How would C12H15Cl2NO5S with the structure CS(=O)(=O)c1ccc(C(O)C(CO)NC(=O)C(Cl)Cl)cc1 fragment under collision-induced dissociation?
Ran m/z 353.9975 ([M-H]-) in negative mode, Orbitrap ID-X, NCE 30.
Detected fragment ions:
tall (> 30 %): 185.027
medium (5–30 %): 41.998 78.985 86.024 119.050 126.935 145.065 181.032 183.011 209.027 212.038 227.037 240.033
short (≤ 5 %): 84.009 184.019 290.025
